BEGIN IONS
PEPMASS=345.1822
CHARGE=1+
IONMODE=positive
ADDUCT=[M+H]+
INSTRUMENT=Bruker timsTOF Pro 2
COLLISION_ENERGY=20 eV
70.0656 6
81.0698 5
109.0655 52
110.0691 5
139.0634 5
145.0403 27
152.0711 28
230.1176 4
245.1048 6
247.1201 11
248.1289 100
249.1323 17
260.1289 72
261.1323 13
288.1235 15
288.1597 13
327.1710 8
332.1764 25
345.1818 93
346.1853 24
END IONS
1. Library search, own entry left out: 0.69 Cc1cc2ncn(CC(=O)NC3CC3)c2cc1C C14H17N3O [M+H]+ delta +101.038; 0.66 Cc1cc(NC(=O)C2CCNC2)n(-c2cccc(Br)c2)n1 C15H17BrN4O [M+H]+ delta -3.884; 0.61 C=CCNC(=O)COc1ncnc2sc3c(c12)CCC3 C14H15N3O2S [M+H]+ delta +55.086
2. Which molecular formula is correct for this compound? C19H24N2O4
3. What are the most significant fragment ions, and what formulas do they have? 332.1764 C18H24N2O4+, 327.1710 C19H23N2O3+, 288.1235 C16H18NO4+, 260.1289 C15H18NO3+, 248.1289 C14H18NO3+, 152.0711 C8H10NO2+, 145.0403 C8H5N2O+, 109.0655 C7H9O+
4. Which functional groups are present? amide; methoxy; benzene ring
5. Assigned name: N-{3-[(cyclopropylcarbamoyl)methoxy]-4-methoxyphenyl}bicyclo[3.1.0]hexane-6-carboxamide
6. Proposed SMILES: c1cc(NC(=O)C2C3CCCC32)cc(OCC(=O)NC2CC2)c1OC
